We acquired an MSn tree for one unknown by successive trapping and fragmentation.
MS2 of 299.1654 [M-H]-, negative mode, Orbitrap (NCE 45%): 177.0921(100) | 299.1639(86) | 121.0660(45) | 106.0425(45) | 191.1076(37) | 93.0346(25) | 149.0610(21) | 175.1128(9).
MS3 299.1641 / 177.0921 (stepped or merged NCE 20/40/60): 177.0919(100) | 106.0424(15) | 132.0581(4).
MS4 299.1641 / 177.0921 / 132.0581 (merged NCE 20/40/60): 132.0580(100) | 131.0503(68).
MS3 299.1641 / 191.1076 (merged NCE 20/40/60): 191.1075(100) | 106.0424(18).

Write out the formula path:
C19H23O3-, minus C8H10O gives C11H13O2-, minus C2H5O gives C9H8O-
C19H23O3-, minus C7H8O gives C12H15O2-
Question: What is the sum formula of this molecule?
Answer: C19H24O3
Question: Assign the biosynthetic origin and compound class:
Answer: Shikimates and Phenylpropanoids; Diarylheptanoids; Linear diarylheptanoids
Question: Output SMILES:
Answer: c1(CCCCC(O)CCc2ccc(O)cc2)ccc(O)cc1
Question: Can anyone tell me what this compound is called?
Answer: (+)-Centrolobol
Question: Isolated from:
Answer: Parthenocissus tricuspidata, Acer maximowiczianum, Centrolobium tomentosum and others
